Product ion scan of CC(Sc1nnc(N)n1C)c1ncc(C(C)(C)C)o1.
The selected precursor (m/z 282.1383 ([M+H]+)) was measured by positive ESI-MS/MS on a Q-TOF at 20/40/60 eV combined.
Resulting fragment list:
INTENSE, > 30 % at m/z 152.1078 [C9H14NO+]; 110.0970 [C7H12N+].
MODERATE, 5–30 % at m/z 131.0393 [C3H7N4S+]; 108.0815 [C7H10N+]; 94.0659 [C6H8N+]; 95.0733 [C6H9N+]; 93.0706; 82.0660 [C5H8N+].
FAINT, ≤ 5 % at m/z 98.0971 [C6H12N+]; 80.0506 [C5H6N+]; 91.0548; 77.0395.
CCS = 169.4
